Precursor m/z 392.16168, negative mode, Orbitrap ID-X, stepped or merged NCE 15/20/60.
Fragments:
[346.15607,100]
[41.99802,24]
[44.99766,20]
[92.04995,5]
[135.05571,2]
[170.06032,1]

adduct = [M+HCOO]-
neutral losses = CH2O2 (formic acid from the adduct) to 346.15607
formula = C21H21N3O2
smiles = Cc1ccc(C(=O)NCCCNC(=O)c2cccc3ccccc23)cn1
